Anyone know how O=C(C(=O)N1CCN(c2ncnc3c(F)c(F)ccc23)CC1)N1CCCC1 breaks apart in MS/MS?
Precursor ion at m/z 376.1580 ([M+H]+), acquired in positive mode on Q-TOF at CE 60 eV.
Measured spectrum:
[235.0787 : 0.05 (C11H9F2N4+), 234.0842 : 0.11 (C12H10F2N3+), 224.0627 : 0.05, 220.0682 : 0.02 (C11H8F2N3+), 208.0692 : 0.32 (C10H8F2N3+), 206.0533 : 0.07 (C10H6F2N3+), 195.1133 : 0.11 (C10H15N2O2+), 194.0538 : 0.05 (C9H6F2N3+), 181.0580 : 0.86, 167.1181 : 0.03 (C9H15N2O+), 167.0429 : 0.09 (C8H5F2N2+), 165.0268 : 0.17 (C8H3F2N2+), 164.0315 : 0.13, 154.0475 : 0.03, 140.0290 : 0.02, 127.0357 : 0.04, 98.0603 : 1.00 (C5H8NO+), 70.0655 : 0.07 (C4H8N+), 70.0290 : 0.05 (C3H4NO+)]
Collision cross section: 179.8
